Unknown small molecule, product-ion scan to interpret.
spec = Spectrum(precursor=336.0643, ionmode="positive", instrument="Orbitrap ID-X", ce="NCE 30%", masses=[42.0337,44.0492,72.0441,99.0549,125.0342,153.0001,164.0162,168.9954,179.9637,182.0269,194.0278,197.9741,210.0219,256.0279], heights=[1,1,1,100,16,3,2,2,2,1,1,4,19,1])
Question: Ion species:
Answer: [M+H]+
Question: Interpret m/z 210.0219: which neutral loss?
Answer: C5H6N2O2
Question: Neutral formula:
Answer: C14H13N3O5S
Question: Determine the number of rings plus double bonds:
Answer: 10
Question: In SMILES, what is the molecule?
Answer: Cc1cc(NC(=O)C2=C(O)c3ccccc3S(=O)(=O)N2C)no1
Question: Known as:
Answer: isoxicam
